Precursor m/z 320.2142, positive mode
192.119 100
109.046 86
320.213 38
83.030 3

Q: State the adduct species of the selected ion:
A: [M+H]+
Q: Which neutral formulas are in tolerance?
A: C18H26FN3O (+2.9 ppm), C18H29N3S (-4.1 ppm), C17H34ClNS (-9.8 ppm); 14 CHNOPSFCl formulas within 10 ppm
Q: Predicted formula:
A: C18H26FN3O
Q: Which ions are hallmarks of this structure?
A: 109.046 = fluorobenzyl
Q: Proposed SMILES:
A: NC1CCN(C(=O)C2CCCCN2Cc2ccc(F)cc2)CC1
Q: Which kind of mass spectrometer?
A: Bruker timsTOF Pro 2
Q: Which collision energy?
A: 20/40/60 eV combined
